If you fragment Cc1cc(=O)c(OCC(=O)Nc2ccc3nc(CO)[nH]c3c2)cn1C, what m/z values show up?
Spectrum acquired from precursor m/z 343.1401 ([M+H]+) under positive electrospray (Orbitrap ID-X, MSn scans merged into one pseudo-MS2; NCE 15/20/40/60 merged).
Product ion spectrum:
>30%: 152.070 180.065. 5-30%: 42.034 53.039 67.054 94.065 122.060. <5%: 65.038 343.140.
